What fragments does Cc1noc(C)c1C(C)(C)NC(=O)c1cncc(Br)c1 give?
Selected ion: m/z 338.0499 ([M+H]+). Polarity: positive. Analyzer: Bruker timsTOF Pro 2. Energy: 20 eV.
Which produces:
338.050;56.5 (C14H17BrN3O2+)
240.997;5.7 (C9H10BrN2O+)
200.966;100.0 (C6H6BrN2O+)
183.940;3.7 (C6H3BrNO+)
138.092;80.4 (C8H12NO+)
96.081;5.8 (C6H10N+)
CCS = 175.0
